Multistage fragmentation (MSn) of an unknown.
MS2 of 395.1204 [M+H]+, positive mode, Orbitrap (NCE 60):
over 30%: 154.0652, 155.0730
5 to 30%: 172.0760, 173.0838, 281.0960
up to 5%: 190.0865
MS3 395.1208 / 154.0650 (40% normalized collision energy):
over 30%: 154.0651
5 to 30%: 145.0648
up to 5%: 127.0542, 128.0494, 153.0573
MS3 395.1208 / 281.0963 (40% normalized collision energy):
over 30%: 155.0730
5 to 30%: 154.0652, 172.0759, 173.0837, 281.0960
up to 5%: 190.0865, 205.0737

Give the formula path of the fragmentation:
C17H23N4O3S2+, minus C6H15N3O3S2 gives C11H8N+
C17H23N4O3S2+, minus C4H6N2S gives C13H17N2O3S+
Assigned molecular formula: C17H22N4O3S2
Putative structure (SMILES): Cc1cnc(NC(=O)c2cc(S(=O)(=O)N(C)C)ccc2N2CCCC2)s1
